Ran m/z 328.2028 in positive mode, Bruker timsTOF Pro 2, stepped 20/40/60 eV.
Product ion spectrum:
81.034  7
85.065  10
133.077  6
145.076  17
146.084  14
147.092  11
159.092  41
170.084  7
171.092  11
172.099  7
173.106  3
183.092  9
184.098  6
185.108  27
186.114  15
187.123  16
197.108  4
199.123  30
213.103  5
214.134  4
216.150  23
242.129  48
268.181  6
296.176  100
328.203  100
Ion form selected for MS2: [M+H]+
Determine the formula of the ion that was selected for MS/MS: C19H26N3O2+
What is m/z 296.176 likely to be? C18H22N3O+
Formula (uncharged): C19H25N3O2
Propose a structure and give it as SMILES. c12cc(C)ccc1[nH]c(C1CCCN(C(=O)C(OC)C3CC3)C1)n2
